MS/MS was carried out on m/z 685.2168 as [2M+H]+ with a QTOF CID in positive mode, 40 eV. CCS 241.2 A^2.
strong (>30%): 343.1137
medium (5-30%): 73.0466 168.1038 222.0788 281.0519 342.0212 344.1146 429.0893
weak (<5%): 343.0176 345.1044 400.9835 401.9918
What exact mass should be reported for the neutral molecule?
342.1050
Which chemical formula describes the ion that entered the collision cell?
C30H39F2N4O8S2+
Elemental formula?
C15H19FN2O4S
DBE:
7
Functional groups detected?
lactone; tertiary amine; sulfonamide; benzene ring; piperidine; aryl fluoride
Structure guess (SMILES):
O=C1OCCC1N1CCCC(NS(=O)(=O)c2cccc(F)c2)C1
